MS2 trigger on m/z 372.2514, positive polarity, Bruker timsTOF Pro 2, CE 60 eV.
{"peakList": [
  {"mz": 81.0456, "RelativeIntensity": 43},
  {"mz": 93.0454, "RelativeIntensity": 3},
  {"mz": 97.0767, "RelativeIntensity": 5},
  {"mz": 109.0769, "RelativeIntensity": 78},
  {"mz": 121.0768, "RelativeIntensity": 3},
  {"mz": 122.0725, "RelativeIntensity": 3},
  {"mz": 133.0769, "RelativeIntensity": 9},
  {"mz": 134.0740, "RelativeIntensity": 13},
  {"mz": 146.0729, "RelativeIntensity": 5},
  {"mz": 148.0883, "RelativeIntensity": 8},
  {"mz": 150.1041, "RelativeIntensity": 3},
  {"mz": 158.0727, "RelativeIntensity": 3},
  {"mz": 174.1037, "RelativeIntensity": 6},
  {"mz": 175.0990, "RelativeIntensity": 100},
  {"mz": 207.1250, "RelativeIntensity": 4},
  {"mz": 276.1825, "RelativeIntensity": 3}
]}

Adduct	[M+H]+
Formula	C19H29N7O
Groups	amide, secondary amine, pyrrolidine, imidazole, pyrimidine
Smiles	c1(N2CCC(NCc3nccn3CC)C2)nc(C(=O)N(C)C)nc(C)c1C
